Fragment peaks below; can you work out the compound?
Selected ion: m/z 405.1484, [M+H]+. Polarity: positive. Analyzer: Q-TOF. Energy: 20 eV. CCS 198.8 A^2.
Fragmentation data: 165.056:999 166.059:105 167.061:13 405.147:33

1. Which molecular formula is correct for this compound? C20H24N2O5S
2. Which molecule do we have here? 1-(3,4-dimethoxybenzoyl)-4-(4-methylbenzenesulfonyl)piperazine
3. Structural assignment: COc1ccc(C(=O)N2CCN(S(=O)(=O)c3ccc(C)cc3)CC2)cc1OC
